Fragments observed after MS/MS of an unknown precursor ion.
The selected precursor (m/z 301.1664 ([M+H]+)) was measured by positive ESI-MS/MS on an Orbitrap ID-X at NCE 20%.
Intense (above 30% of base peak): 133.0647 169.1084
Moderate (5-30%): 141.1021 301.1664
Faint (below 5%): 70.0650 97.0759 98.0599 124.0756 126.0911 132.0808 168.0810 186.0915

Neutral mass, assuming [M+H]+: 301.1664 - 1.0073 = 300.1591 Da.
13 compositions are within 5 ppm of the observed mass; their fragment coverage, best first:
C16H20N4O2 +1.7 ppm, 100%
C13H21FN4O3 -2.1 ppm, 97%
C14H25N2O3P -3.9 ppm, 36%
Result: C16H20N4O2 (+1.7 ppm, RDBE 9). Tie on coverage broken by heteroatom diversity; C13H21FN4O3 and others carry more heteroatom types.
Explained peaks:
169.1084 C7H13N4O+, loss of C9H8O
133.0647 C9H9O+, loss of C7H12N4O
70.0650 C4H8N+, loss of C12H13N3O2
Bond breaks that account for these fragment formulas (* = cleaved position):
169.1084 *n1cc(CN2CCOCC2)nn1
133.0647 *C1Cc2ccccc2C1O
These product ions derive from OC1c2ccccc2CC1n1cc(CN2CCOCC2)nn1, molecular formula C16H20N4O2.
Note: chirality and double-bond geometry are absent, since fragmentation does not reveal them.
